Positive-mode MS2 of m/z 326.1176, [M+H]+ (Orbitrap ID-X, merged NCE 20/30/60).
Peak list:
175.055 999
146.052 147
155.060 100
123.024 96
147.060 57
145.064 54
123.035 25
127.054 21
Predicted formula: C19H16FNO3. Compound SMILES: O=C(O)c1ccc(CNCc2ccc(-c3ccccc3F)o2)cc1.
